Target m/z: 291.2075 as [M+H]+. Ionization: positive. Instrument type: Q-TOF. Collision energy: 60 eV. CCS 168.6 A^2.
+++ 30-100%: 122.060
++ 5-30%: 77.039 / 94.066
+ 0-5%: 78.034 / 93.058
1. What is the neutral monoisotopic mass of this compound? 290.1994
2. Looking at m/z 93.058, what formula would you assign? C6H7N+
3. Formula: C17H26N2O2
4. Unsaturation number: 6
5. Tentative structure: Cc1ccc(C(=O)N2CCCC2C2CCCCC2O)n1C
